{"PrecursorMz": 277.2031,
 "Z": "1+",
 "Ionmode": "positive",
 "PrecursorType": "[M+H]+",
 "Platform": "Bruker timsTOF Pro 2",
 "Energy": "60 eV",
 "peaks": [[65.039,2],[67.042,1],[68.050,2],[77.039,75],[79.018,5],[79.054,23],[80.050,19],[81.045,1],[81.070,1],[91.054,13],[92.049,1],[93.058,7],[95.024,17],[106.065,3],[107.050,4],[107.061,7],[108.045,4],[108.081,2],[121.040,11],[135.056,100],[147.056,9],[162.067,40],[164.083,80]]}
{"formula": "C15H24N4O", "groups": "amide; secondary amine; pyrrolidine; pyrazole", "smiles": "CC1CCC(NC(=O)c2cc(C3CCNC3)n[nH]2)CC1"}
